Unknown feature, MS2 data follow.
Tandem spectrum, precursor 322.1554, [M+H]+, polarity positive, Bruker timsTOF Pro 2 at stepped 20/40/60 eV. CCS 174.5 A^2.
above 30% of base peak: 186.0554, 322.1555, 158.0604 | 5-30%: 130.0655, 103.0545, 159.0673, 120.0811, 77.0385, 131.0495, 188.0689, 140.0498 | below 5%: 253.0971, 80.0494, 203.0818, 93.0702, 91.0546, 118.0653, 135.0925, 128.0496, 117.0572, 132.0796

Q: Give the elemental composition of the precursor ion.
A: C19H20N3O2+
Q: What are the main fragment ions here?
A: 186.0554 C11H8NO2+; 158.0604 C10H8NO+; 130.0655 C9H8N+
Q: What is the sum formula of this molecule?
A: C19H19N3O2
Q: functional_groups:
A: amide, pyridine, pyrrolidine, furan
Q: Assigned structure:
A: O=C(c1ccc(-c2ccco2)nc1C)N1CCCC1c1ccc[nH]1
